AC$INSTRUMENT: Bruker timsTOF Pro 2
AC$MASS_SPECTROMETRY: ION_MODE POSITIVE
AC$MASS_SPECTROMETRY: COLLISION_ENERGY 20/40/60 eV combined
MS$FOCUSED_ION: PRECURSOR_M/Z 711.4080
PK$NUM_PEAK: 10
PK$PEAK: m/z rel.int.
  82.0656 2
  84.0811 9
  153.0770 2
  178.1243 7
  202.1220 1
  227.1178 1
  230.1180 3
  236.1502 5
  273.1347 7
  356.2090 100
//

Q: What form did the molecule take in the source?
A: [2M+H]+
Q: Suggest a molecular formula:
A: C19H25N5O2
Q: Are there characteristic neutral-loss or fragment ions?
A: 84.0811 = tetrahydropyridinium (piperidine type)
Q: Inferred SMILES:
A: CC1CN(C(=O)c2cn(C3CCNCC3)nn2)CC(c2ccccc2)O1
